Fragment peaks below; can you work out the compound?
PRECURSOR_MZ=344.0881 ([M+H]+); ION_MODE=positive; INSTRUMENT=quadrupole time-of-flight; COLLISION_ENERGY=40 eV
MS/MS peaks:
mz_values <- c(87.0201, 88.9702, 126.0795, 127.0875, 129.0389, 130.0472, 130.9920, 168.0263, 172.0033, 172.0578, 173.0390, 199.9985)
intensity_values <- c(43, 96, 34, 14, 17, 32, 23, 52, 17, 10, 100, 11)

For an [M+H]+ ion, the uncharged species has mass 344.0881 - 1.0073 = 343.0808 Da.
The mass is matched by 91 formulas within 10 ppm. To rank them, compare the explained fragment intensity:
C14H15F2N3O3S +1.8 ppm, 100%
C11H16F3N3O4S -1.6 ppm, 96%
C10H19F5NO2PS +4.1 ppm, 80%
C9H10F5N7O2 -2.3 ppm, 79%
C10H14F4N5O2P -3.8 ppm, 79%
On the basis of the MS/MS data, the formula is C14H15F2N3O3S (+1.8 ppm; 8 rings and double bonds).
What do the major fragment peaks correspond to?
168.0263 C8H4F2NO+, loss of C6H12N2O2S
130.0472 C6H6F2N+, loss of C8H10N2O3S
127.0875 C6H11N2O+, loss of C8H5F2NO2S
126.0795 C6H10N2O+, loss of C8H6F2NO2S
88.9702 C2HO2S+, loss of C12H15F2N3O
Assigned: N-(3,4-difluorophenyl)-2-{[3-(propan-2-yl)-1,2,4-oxadiazol-5-yl]methanesulfinyl}acetamide / C14H15F2N3O3S / CC(C)c1noc(CS(=O)CC(=O)Nc2ccc(F)c(F)c2)n1
